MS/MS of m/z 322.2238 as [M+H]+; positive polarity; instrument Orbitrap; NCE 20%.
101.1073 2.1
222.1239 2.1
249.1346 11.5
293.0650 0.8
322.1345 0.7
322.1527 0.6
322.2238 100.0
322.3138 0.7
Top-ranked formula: C16H27N5O2
Looking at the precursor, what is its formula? C16H28N5O2+
Fragmentation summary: 249.1346 C12H17N4O2+
Proposed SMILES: O=C(Cn1nc(C(=O)N2CCN(C)CC2)cc1C)NCC(C)C
